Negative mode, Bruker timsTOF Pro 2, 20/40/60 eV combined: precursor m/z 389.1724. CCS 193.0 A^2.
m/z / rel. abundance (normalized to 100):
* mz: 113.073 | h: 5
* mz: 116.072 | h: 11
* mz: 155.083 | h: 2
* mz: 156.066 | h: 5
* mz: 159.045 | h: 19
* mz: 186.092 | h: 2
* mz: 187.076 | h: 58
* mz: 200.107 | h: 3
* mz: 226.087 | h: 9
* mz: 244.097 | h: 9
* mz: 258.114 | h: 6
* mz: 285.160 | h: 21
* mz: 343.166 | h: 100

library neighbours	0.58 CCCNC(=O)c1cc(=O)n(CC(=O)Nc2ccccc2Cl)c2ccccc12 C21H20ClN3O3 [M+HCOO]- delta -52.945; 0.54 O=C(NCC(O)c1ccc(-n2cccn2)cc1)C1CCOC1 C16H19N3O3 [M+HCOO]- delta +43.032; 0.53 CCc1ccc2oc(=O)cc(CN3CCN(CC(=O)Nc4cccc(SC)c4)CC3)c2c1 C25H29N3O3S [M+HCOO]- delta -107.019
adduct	[M+HCOO]-
neutral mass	344.1736
formula	C19H24N2O4
smiles	CCCNC(=O)CNC(=O)COc1ccc2oc3c(c2c1)CCCC3
name	2-{8-oxatricyclo[7.4.0.0,2,7]trideca-1(9),2,4,6-tetraen-4-yloxy}-N-[(propylcarbamoyl)methyl]acetamide
